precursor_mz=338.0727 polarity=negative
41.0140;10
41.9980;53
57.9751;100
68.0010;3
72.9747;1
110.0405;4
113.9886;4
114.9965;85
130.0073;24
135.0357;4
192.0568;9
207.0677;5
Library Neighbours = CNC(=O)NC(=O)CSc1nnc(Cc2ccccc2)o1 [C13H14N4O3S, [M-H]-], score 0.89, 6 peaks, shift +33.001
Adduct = [M-H]-
Formula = C13H14FN5O3S
Precursor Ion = C13H13FN5O3S-
Diagnostic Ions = 41.9980 = cyanate
Smiles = CNC(=O)NC(=O)CSc1nnc(CNc2ccc(F)cc2)o1
Instrument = Orbitrap ID-X
Collision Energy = 60% (normalized)
